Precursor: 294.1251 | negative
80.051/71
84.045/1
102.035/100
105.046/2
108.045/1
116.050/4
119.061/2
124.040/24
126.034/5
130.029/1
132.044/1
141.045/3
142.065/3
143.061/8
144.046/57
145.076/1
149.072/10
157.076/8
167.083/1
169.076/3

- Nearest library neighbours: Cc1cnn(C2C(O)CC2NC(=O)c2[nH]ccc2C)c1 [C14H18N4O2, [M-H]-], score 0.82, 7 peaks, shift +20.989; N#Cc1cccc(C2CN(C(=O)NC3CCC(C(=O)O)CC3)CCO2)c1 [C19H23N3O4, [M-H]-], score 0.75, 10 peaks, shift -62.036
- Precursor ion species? [M-H]-
- Which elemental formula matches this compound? C17H17N3O2
- Major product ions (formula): 144.046 C9H6NO-, 102.035 C7H4N-, 80.051 C5H6N-
- Structure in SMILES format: N1(C(=O)c2[nH]ccc2C)CCOC(c2cccc(C#N)c2)C1
- Instrument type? Bruker timsTOF Pro 2
- CE: 40 eV
- CCS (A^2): 172.1
